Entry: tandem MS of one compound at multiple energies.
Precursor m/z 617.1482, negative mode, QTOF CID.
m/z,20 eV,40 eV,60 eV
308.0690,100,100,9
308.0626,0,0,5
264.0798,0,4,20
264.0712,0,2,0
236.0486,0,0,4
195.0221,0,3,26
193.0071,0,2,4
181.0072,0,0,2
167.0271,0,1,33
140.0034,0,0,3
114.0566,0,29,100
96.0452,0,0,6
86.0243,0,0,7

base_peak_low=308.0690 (C15H15ClNO4-); base_peak_high=114.0566 (C5H8NO2-)
{"adduct": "[2M-H]-", "fragments": "308.0690 C15H15ClNO4-, 264.0798 C14H15ClNO2-, 195.0221 C10H8ClO2-, 167.0271 C9H8ClO-, 114.0566 C5H8NO2-", "formula": "C15H16ClNO4", "smiles": "O=C(NC1(C(=O)O)CCC1)C1COc2ccc(Cl)cc2C1"}
